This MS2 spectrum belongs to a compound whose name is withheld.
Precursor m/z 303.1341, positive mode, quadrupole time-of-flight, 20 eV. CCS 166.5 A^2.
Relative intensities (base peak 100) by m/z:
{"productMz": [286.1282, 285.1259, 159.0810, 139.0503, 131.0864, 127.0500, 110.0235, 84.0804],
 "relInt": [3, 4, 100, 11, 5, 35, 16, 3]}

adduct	[M+H]+
neutral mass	302.1267
precursor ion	C16H19N2O4+
fragments	285.1259 C16H17N2O3+, 159.0810 C11H11O+, 139.0503 C6H7N2O2+, 131.0864 C10H11+, 127.0500 C5H7N2O2+, 110.0235 C5H4NO2+
neutral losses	H2O (water) to 285.1259
formula	C16H18N2O4
rdbe	9
groups	carboxylic acid; amide; benzene ring
smiles	Cc1cccc(CC(CNC(=O)c2ncoc2C)C(=O)O)c1
